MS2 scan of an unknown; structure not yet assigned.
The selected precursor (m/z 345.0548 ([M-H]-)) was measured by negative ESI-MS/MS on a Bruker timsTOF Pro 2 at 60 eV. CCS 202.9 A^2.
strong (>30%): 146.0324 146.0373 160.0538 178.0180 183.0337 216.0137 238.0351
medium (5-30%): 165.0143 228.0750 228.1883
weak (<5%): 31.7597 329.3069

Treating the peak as [M-H]- leaves a neutral of 345.0548 + 1.0073 = 346.0621 Da.
Accurate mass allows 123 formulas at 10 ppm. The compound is C16H14N2O5S (-0.8 ppm, 11 rings plus double bonds).
Fragment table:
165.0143 C7H5N2OS-, loss of C9H8O4
160.0538 C10H8O2-, loss of C6H5N2O3S
146.0373 C9H6O2-, loss of C7H7N2O3S
Possible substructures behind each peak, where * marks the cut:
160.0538 *C1=Cc2cccc(OC)c2OC1
146.0373 *Oc1cccc2c1OCC(*)=C2
Everything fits COc1cccc2c1OCC(C(=O)NCc1nc(C(=O)O)cs1)=C2, a C16H14N2O5S molecule.
